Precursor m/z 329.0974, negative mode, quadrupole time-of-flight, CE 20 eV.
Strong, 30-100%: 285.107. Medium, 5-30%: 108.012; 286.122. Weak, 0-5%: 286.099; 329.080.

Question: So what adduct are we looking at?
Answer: [M-H]-
Question: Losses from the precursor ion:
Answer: CO2 (carbon dioxide) to 285.107
Question: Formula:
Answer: C14H19FN2O4S
Question: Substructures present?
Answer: carboxylic acid, tertiary amine, sulfonamide, benzene ring, pyrrolidine, aryl fluoride
Question: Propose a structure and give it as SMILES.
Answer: CCNS(=O)(=O)C1CCN(C(C(=O)O)c2ccccc2F)C1
